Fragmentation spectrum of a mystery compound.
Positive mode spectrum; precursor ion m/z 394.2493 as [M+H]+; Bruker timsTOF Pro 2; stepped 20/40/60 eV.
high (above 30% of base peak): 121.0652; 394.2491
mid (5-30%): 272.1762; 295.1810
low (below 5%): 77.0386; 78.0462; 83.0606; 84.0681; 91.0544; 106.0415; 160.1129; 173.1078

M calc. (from [M+H]+): 394.2493 - 1.0073 = 393.2420 Da
Taking C24H31N3O2 from the 35 candidates at 10 ppm (+1.0 ppm error, RDBE 11).
My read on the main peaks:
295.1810 C19H23N2O+, loss of C5H9NO
272.1762 C16H22N3O+, loss of C8H10O
121.0652 C8H9O+, loss of C16H23N3O; methoxybenzyl
84.0681 C4H8N2+, loss of C20H24NO2
77.0386 C6H5+, loss of C18H27N3O2; phenyl
Correct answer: COc1ccc(CN2CCN(C(C(=O)N3CCCC3)c3ccccc3)CC2)cc1 with formula C24H31N3O2
